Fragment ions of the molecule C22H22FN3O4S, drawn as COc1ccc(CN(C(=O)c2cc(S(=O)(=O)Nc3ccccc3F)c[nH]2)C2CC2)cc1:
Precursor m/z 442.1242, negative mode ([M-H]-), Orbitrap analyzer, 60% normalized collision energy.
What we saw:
mz,intensity
64.0187,20
66.0344,100
93.0215,27
109.0327,13
118.0295,12
119.0246,22
134.0606,19
146.0605,11
160.0759,23
174.0918,76
198.0552,31
267.1131,35
